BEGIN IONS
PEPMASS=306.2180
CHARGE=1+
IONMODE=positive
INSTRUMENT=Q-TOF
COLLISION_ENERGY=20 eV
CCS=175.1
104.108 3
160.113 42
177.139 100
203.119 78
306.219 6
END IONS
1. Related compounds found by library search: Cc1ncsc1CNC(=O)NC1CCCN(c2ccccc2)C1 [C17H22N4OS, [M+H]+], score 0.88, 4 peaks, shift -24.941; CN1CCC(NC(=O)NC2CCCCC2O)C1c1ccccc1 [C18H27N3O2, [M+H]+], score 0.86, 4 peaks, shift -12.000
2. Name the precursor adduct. [M+H]+
3. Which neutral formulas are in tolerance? C10H27N9S (-0.9 ppm), C17H27N3O2 (+1.3 ppm), C14H28FN3O3 (-2.4 ppm), C15H32NO3P (-4.1 ppm), C15H26F3N3 (+9.3 ppm); 9 CHNOPSFCl formulas within 10 ppm
4. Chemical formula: C17H27N3O2
5. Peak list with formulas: 203.119 C12H15N2O+, 177.139 C11H17N2+, 160.113 C11H14N+, 104.108 C5H14NO+
6. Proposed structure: CC(C)C(CO)NC(=O)NC(c1ccccn1)C1CCCC1
